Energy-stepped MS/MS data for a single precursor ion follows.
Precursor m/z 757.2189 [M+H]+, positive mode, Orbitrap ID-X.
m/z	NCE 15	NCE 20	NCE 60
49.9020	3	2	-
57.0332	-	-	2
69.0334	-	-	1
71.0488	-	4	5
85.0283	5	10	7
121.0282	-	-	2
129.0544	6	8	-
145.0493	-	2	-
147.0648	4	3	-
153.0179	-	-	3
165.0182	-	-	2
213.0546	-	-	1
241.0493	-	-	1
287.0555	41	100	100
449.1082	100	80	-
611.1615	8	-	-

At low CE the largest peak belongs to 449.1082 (C21H21O11+); by high CE, 287.0555 (C15H11O6+) is largest.
Peak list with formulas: 449.1082 C21H21O11+, 287.0555 C15H11O6+, 85.0283 C4H5O2+. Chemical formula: C33H40O20. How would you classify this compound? Phenylpropanoids and polyketides > Flavonoids > Flavonoid glycosides. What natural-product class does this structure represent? Shikimates and Phenylpropanoids > Flavonoids. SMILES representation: CC1OC(OC2C(Oc3c(-c4ccc(O)cc4)oc4cc(OC5OC(CO)C(O)C(O)C5O)cc(O)c4c3=O)OC(CO)C(O)C2O)C(O)C(O)C1O. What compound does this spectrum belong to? Kaempferol 3-O-neohesperidoside 7-O-glucoside. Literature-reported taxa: Blackstonia perfoliata, Allium ursinum, among others.
